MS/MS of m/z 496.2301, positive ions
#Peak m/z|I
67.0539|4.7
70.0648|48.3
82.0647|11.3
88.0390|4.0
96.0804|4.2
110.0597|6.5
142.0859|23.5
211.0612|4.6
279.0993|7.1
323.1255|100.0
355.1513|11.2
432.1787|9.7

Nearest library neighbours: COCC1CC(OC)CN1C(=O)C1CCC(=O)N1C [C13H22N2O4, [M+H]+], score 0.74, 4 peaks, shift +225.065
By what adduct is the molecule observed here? [M+H]+
Q: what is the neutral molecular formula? C24H29N7O5
Annotated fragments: 355.1513 C17H19N6O3+; 323.1255 C16H15N6O2+; 142.0859 C7H12NO2+; 82.0647 C5H8N+; 70.0648 C4H8N+
State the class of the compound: Phenylcarbamic acid esters
Structure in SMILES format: COC(=O)Nc1ccc(-c2nc(N3CCOCC3)c3cnn(C4CCN(C(=O)OC)CC4)c3n2)cc1
Instrument: Orbitrap ID-X
Which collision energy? NCE 60%
